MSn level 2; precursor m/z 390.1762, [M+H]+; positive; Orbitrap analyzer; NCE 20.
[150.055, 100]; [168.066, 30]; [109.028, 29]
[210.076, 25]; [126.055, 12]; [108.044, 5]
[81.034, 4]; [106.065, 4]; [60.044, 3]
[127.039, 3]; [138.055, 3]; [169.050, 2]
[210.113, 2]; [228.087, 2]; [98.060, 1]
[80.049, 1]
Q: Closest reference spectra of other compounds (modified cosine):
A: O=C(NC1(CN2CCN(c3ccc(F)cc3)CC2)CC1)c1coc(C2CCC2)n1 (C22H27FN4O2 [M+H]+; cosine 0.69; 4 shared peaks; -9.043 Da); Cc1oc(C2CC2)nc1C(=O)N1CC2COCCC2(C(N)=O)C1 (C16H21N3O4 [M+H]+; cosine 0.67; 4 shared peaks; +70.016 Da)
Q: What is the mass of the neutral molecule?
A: 389.1686
Q: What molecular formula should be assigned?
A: C17H27NO9
Q: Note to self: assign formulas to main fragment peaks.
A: 210.076 C10H12NO4+, 168.066 C8H10NO3+, 126.055 C6H8NO2+, 109.028 C6H5O2+, 108.044 C6H6NO+
Q: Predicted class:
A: Carbohydrates and carbohydrate conjugates
Q: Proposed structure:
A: C(C)(C)OC1OC(COC(C)=O)C(OC(C)=O)C(OC(C)=O)C1NC(C)=O
